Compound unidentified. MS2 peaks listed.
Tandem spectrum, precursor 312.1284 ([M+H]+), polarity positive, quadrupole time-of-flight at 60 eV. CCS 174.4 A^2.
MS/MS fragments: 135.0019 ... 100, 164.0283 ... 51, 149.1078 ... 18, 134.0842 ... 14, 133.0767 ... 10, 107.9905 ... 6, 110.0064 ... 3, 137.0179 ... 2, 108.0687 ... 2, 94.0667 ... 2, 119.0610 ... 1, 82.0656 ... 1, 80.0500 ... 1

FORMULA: C16H17N5S
SMILES: Cn1c(C2CC2)nc2c1CCN(c1ncnc3ccsc13)C2
